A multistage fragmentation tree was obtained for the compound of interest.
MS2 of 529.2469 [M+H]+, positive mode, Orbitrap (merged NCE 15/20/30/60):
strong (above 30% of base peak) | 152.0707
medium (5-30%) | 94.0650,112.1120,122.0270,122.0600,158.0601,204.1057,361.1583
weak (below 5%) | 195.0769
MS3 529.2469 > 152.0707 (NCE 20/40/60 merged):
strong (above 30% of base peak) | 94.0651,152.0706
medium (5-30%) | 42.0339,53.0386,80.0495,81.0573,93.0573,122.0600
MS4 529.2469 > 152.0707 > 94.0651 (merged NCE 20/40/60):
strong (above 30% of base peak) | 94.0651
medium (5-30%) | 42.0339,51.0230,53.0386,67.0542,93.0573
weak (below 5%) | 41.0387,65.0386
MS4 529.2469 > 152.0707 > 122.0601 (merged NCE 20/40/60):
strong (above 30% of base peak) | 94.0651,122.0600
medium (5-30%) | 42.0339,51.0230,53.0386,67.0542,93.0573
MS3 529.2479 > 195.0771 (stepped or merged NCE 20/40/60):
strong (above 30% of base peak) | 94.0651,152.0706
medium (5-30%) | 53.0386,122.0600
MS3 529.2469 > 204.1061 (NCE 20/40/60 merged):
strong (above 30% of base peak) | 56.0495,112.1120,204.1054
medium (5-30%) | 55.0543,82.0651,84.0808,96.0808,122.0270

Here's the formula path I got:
C27H37N4O5S+ -(C19H27N3O3S)-> C8H10NO2+ -(C2H2O2)-> C6H8N+
C27H37N4O5S+ -(C19H27N3O3S)-> C8H10NO2+ -(CH2O)-> C7H8NO+
C27H37N4O5S+ -(C18H26N2O2S)-> C9H11N2O3+
C27H37N4O5S+ -(C18H19N3O3)-> C9H18NO2S+
- Elemental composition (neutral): C27H36N4O5S
- Predicted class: Indoles and derivatives / Indolecarboxylic acids and derivatives
- Elucidated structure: CCS(=O)(=O)N1CCC(C(C)n2c(C)c(C(=O)NCc3c(OC)cc(C)[nH]c3=O)c3ccccc32)CC1
